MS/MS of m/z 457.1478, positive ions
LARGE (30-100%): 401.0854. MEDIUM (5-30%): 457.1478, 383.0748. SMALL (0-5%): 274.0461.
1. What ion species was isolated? [M+H]+
2. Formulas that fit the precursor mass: C21H16N10O3 (-0.4 ppm), C11H28ClF2N8O3PS (+1.3 ppm), C19H26FN4O4PS (+1.9 ppm), C28H24O4S (+2.2 ppm), C23H25ClN4O2S (+4.1 ppm); 162 CHNOPSFCl formulas within 5 ppm
3. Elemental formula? C23H25ClN4O2S
4. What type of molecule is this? Organoheterocyclic compounds / Thienodiazepines
5. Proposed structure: N1=C(c2ccc(Cl)cc2)c2c(sc(C)c2C)-n2c(C)nnc2C1CC(=O)OC(C)(C)C
6. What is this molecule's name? (-)-JQ1
7. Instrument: Orbitrap ID-X
8. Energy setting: NCE 20
